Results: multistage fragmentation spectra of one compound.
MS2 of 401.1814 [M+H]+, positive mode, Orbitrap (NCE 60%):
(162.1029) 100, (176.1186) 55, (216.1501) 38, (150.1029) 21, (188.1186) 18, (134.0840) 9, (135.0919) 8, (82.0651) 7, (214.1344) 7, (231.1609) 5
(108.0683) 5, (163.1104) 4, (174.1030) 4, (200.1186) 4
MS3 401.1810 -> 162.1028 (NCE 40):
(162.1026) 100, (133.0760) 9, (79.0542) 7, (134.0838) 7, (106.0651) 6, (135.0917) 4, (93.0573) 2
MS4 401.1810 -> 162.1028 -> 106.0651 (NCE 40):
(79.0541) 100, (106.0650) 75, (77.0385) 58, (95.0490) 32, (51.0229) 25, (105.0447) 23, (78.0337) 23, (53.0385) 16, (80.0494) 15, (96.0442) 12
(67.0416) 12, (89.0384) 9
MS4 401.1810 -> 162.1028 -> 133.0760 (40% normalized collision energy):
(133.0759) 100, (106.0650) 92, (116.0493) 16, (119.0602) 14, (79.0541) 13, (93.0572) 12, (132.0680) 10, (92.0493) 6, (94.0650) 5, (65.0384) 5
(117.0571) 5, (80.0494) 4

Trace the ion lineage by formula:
C21H26FN4OS+ -(C12H14FNOS)-> C9H12N3+ -(C2H4N2)-> C7H8N+
C21H26FN4OS+ -(C12H14FNOS)-> C9H12N3+ -(CH3N)-> C8H9N2+
Formula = C21H25FN4OS
Smiles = O=C(CSc1ccc(F)cc1)NC1CCN(c2cc3c(nn2)CCCC3)CC1
